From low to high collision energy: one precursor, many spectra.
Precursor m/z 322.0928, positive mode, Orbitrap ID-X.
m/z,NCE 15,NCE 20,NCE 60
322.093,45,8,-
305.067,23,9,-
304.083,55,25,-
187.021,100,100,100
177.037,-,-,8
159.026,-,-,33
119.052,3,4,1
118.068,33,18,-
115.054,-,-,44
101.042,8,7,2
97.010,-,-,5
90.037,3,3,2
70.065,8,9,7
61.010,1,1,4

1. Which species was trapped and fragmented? [M+H]+
2. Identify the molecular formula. C16H19NO2S2
3. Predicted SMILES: CSCCC(O)CNC(=O)c1ccc(-c2ccsc2)cc1
4. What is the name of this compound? N-[2-hydroxy-4-(methylsulfanyl)butyl]-4-(thiophen-3-yl)benzamide
